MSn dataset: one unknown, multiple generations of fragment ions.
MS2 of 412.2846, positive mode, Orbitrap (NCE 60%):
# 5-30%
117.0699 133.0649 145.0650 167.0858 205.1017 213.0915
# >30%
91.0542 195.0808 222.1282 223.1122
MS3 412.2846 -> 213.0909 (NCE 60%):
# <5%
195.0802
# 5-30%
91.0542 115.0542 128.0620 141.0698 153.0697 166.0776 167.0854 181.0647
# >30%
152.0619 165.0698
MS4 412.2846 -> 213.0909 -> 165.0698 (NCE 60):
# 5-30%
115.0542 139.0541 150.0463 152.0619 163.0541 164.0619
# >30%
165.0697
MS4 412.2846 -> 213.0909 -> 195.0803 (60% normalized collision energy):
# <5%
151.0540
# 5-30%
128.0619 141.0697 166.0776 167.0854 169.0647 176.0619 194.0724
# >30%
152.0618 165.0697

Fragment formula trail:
C26H38NO3+ -(C12H25NO)-> C14H13O2+ -(CH4O2)-> C13H9+
C26H38NO3+ -(C12H25NO)-> C14H13O2+ -(H2O)-> C14H11O+
Which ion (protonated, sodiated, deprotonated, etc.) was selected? [M+H]+. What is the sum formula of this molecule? C26H37NO3. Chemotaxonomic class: Diphenylmethanes. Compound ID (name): Fesoterodine. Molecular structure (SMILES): CC(C)C(=O)Oc1ccc(CO)cc1C(CCN(C(C)C)C(C)C)c1ccccc1.
